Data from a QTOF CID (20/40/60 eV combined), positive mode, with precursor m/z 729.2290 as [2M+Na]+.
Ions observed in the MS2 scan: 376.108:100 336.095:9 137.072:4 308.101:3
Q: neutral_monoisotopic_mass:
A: 353.1187
Q: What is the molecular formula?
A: C16H17F2N3O4
Q: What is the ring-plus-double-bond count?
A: 9
Q: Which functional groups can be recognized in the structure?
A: amide, methoxy, benzene ring, pyrazole
Q: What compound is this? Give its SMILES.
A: COc1ccc(C(=O)NCc2cc3n(n2)CCCO3)c(OC(F)F)c1
Q: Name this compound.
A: 2-(difluoromethoxy)-4-methoxy-N-({5H,6H,7H-pyrazolo[3,2-b][1,3]oxazin-2-yl}methyl)benzamide
